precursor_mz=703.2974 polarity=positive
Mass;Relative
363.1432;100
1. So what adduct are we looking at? [2M+Na]+
2. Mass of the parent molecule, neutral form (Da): 340.1535
3. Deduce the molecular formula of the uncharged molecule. C18H20N4O3
4. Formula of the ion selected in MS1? C36H40N8NaO6+
5. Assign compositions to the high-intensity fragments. 363.1432 C18H20N4NaO3+
6. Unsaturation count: 11
7. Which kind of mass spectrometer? Bruker timsTOF Pro 2
8. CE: 20 eV
9. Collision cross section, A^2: 256.4
